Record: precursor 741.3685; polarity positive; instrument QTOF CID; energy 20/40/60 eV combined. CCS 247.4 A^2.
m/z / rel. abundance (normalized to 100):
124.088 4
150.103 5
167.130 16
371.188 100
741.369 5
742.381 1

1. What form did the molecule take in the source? [2M+H]+
2. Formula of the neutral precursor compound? C20H23FN4O2
3. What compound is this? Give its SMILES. CC(NC(=O)C1CC12CCOc1ccc(F)cc12)c1nnc2n1CCCC2
